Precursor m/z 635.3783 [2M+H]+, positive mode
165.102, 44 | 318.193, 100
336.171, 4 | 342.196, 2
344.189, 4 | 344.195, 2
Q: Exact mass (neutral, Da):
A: 317.1852
Q: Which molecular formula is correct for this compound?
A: C16H23N5O2
Q: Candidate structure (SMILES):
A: Cc1noc(C2CCN(C(=O)c3cn(C)nc3C(C)(C)C)C2)n1
Q: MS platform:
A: Bruker timsTOF Pro 2
Q: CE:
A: stepped 20/40/60 eV
Q: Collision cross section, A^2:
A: 252.9
